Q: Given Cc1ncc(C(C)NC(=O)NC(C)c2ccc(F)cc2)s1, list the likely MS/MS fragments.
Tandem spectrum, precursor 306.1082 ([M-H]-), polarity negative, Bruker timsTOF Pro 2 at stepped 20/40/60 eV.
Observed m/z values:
strong (>30%): 141.0488 164.0514 207.0945
medium (5-30%): 95.0306 98.0074 100.0226 126.0013 306.1089
weak (<5%): 107.0624 149.0291
CCS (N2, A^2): 174.8
